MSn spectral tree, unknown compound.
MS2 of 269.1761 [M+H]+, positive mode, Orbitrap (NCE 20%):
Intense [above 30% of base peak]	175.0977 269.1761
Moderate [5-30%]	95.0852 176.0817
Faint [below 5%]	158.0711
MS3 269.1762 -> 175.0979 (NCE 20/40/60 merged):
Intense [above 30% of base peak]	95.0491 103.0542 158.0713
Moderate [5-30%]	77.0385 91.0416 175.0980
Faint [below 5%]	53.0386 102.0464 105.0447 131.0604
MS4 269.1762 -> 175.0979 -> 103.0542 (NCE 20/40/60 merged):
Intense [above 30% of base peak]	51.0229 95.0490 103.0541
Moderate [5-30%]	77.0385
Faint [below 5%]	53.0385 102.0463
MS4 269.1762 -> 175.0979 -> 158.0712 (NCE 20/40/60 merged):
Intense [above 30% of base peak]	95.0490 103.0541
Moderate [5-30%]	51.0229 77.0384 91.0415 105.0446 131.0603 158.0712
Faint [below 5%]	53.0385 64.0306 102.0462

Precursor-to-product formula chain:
C16H21N4+ -(C7H10)-> C9H11N4+ -(H3N)-> C9H8N3+
formula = C16H20N4
smiles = c1ccc(-n2cnc(CNC3CC4CCC3C4)n2)cc1
